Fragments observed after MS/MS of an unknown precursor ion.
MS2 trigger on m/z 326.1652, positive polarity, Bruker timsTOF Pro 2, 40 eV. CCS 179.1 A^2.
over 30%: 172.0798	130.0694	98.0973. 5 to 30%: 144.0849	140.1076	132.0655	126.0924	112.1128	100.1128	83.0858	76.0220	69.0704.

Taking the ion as [M+H]+, the neutral mass is 326.1652 - 1.0073 = 325.1579 Da.
Of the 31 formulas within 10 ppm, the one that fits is C14H23N5O2S (+2.1 ppm, RDBE 6).
Observed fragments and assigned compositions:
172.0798 C8H14NOS+, loss of C6H10N4O
144.0849 C7H14NS+, loss of C7H10N4O2
130.0694 C6H12NS+, loss of C8H12N4O2
126.0924 C7H12NO+, loss of C7H12N4OS
112.1128 C7H14N+, loss of C7H10N4O2S
100.1128 C6H14N+, loss of C8H10N4O2S
98.0973 C6H12N+, loss of C8H12N4O2S
76.0220 C2H6NS+, loss of C12H18N4O2
69.0704 C5H9+, loss of C9H15N5O2S
Which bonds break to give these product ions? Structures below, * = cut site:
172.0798 *SCC(=O)N1CCCC(C)C1
126.0924 *C(=O)N1CCCC(C)C1
100.1128 *N1CCCC(C)C1
98.0973 *N1CCCC(C)C1
Note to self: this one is CC1CCCN(C(=O)CSc2nnnn2C2CCOCC2)C1, C14H23N5O2S.
